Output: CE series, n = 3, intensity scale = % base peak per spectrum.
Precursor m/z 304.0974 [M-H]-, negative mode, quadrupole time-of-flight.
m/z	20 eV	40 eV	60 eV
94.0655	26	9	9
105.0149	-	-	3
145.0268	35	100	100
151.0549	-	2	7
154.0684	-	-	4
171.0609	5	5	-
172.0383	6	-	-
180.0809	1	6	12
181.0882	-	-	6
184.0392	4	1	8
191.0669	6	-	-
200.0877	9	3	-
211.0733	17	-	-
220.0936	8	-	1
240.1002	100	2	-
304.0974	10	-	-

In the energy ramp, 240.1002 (C13H13F3N-) starts as the base peak and 145.0268 (C7H4F3-) ends as it.
1. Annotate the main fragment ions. 240.1002 C13H13F3N-, 211.0733 C12H10F3-, 145.0268 C7H4F3-, 94.0655 C6H8N-
2. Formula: C14H15F4NO2
3. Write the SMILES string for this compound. FC(F)(F)c1cccc(CN2CCC(CF)(C(=O)O)C2)c1
